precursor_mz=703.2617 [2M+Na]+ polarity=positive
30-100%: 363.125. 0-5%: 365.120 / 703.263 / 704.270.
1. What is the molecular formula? C18H20N4OS
2. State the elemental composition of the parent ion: C36H40N8NaO2S2+
3. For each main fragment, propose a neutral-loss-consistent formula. 363.125 C18H20N4NaOS+
4. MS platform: Bruker timsTOF Pro 2
5. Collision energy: 20 eV
6. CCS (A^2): 257.9
